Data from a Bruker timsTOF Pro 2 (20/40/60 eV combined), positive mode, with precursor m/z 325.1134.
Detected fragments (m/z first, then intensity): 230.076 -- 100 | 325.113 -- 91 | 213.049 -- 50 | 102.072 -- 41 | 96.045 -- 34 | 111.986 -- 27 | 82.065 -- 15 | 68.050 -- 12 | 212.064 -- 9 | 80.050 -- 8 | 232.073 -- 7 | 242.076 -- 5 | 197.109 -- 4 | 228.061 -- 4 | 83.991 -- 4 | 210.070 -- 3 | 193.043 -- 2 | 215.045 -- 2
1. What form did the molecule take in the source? [M+H]+
2. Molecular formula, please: C14H17FN4O2S
3. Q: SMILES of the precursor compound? Cc1oncc1CN1CC(F)CC1CNC(=O)c1ccsn1
